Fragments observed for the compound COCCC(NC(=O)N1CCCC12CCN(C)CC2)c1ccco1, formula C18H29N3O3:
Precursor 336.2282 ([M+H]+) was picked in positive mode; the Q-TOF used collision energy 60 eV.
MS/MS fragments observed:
+++ (30-100%) | 81.034 [C5H5O+] 95.086 [C7H11+] 96.081 [C6H10N+] 112.113 [C7H14N+] 138.128 [C9H16N+]
++ (5-30%) | 67.055 [C5H7+] 77.040 [C6H5+] 79.055 [C6H7+] 91.055 [C7H7+] 93.070 [C7H9+] 95.050 [C6H7O+] 155.155 [C9H19N2+]
